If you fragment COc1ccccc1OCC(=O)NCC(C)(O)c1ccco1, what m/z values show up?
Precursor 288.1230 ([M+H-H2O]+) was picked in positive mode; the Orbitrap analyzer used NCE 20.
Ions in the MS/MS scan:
x=108.0806 y=0.22 (C7H10N+) | x=124.0755 y=0.32 (C7H10NO+) | x=125.0595 y=0.60 (C7H9O2+) | x=136.0756 y=1.00 (C8H10NO+) | x=137.0596 y=0.26 (C8H9O2+) | x=147.0678 y=0.14 (C9H9NO+) | x=165.0784 y=0.42 (C9H11NO2+) | x=288.1231 y=0.35 (C16H18NO4+)
